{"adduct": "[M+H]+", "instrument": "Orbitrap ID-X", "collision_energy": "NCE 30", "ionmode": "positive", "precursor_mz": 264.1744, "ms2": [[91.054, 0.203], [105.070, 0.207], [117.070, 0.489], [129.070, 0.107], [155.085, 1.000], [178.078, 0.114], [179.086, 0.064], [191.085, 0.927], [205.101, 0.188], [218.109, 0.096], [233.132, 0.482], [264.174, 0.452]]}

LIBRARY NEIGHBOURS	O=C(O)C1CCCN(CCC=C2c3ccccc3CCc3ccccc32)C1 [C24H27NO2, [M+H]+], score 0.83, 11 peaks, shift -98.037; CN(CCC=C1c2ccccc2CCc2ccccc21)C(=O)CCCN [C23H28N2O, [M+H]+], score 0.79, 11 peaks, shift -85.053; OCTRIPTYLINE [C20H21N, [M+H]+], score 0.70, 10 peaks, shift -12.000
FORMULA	C19H21N
NEUTRAL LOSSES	CH5N (methylamine) to 233.132
CLASS	Benzenoids / Dibenzocycloheptenes
NAME	protriptyline
SMILES	CNCCCC1c2ccccc2C=Cc2ccccc21
